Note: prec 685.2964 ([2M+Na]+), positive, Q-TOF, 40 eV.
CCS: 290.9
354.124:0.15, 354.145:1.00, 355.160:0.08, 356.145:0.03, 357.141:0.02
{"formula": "C17H21N3O4"}
